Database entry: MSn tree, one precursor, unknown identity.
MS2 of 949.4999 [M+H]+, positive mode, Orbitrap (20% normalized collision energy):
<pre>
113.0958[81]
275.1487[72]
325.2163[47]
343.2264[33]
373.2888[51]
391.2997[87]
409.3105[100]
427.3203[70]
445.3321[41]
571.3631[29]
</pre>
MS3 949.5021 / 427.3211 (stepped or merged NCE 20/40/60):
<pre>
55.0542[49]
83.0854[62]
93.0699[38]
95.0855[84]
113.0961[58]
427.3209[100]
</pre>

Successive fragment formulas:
C46H77O20+, minus C18H34O17 gives C28H43O3+
Question: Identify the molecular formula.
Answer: C46H76O20
Question: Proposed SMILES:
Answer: CC(C)=C(C)CC(O)C(C)C1CCC2C3C4OC4C4(O)CC(OC5OC(CO)C(OC6OC(CO)C(OC7OC(CO)C(O)C(O)C7O)C(O)C6O)C(O)C5O)CC(O)C4(C)C3CCC12C
